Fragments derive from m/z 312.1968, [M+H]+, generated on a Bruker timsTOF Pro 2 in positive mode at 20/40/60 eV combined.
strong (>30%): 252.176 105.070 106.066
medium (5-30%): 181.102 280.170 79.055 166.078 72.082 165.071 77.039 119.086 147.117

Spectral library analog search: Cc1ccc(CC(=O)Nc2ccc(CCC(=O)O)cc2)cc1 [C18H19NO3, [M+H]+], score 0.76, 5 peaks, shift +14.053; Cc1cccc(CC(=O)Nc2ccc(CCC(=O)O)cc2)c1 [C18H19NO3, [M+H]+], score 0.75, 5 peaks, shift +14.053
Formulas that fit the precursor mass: C20H25NO2 (+3.2 ppm), C14H27F2NO4 (-4.1 ppm), C9H25N7O5 (-7.0 ppm), C15H25F4NO (+7.4 ppm), C13H22FN7O (+8.2 ppm); 20 CHNOPSFCl formulas within 10 ppm
Composition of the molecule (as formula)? C20H25NO2
Fingerprint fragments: 77.039 = phenyl
Report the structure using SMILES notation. COC(C(=O)NCC(C)(C)c1cccc(C)c1)c1ccccc1
